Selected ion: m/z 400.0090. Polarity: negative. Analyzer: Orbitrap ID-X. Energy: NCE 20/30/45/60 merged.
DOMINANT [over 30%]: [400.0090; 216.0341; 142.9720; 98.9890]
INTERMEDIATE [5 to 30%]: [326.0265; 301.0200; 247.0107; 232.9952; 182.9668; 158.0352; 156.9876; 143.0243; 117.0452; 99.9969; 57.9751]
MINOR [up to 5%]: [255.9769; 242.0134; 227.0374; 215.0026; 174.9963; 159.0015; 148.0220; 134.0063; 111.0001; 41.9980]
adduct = [M-H]-
fragments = 182.9668 C8H4ClOS-, 156.9876 C7H6ClS-, 142.9720 C6H4ClS-, 134.0063 C7H4NS-, 57.9751 CNS-
formula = C17H12ClN5OS2
smiles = O=C(CSc1ccc(Cl)cc1)Nc1ccc(-c2nn3cnnc3s2)cc1
